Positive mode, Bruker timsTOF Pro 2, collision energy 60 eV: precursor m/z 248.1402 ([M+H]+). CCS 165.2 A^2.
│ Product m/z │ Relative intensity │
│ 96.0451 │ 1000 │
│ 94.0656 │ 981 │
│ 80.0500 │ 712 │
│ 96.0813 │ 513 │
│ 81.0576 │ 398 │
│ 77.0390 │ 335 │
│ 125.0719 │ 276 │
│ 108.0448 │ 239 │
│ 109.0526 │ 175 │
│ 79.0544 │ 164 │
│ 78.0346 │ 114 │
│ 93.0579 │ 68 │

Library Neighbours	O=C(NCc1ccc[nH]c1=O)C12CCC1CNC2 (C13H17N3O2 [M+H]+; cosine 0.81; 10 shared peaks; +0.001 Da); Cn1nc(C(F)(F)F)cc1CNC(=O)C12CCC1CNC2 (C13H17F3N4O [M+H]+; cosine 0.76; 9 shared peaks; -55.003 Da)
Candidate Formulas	C11H22NO3P (-3.3 ppm), C13H17N3O2 (+3.4 ppm), C8H18ClN7 (+6.9 ppm), C8H17F4N3O (+8.7 ppm); 6 CHNOPSFCl formulas within 10 ppm
Formula	C13H17N3O2
Fragments	96.0813 C6H10N+, 96.0451 C5H6NO+, 94.0656 C6H8N+, 81.0576 C5H7N+, 80.0500 C5H6N+
Smiles	O=C(NCc1cncc(O)c1)C12CCC1CNC2
